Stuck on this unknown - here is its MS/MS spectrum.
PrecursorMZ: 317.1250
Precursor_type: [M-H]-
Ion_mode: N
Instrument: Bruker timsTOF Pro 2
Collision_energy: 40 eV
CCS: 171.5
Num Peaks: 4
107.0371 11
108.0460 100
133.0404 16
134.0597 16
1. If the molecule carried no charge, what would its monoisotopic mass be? 318.1328
2. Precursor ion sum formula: C15H17N4O4-
3. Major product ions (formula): 134.0597 C8H8NO-, 133.0404 C7H5N2O-, 108.0460 C6H6NO-
4. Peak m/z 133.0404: C7H5N2O-
5. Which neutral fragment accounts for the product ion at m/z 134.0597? C7H9N3O3
6. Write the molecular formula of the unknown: C15H18N4O4
7. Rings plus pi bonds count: 9
8. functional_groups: amide; phenol; pyridine; pyrazole
9. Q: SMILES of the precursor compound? Cc1nc(O)ccc1C(=O)NC1COCC1Oc1cnn(C)c1
10. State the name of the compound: 6-hydroxy-2-methyl-N-[(3S,4S)-4-[(1-methyl-1H-pyrazol-4-yl)oxy]oxolan-3-yl]pyridine-3-carboxamide
